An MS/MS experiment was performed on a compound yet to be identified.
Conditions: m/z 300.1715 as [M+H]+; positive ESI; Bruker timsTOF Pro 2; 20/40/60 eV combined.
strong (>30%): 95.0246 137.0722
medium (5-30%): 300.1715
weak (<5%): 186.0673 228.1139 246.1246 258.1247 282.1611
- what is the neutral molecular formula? C17H21N3O2
- Compound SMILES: CC(C)n1ccc(C(=O)Nc2ccc(OCC3CC3)cc2)n1
